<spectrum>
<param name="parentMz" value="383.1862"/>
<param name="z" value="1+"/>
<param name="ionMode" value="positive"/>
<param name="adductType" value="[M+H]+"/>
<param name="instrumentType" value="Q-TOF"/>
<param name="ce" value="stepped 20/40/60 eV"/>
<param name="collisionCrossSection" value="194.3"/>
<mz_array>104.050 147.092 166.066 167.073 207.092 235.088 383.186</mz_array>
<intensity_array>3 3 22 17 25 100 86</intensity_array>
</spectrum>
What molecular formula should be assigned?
C24H22N4O
Candidate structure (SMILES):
Cc1nc2cc(C(=O)N3CCCC3c3ccncc3)ccc2n1-c1ccccc1
What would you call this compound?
2-methyl-1-phenyl-5-[2-(pyridin-4-yl)pyrrolidine-1-carbonyl]-1H-1,3-benzodiazole
